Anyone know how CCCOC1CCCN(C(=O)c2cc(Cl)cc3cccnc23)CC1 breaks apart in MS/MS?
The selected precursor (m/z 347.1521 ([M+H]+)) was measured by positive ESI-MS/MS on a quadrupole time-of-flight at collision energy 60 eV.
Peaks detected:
126.0343 (8) (C9H4N+)
127.0420 (22) (C9H5N+)
135.0002 (2)
154.0405 (3)
162.0109 (100) (C9H5ClN+)
190.0057 (41) (C10H5ClNO+)
Collision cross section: 178.7
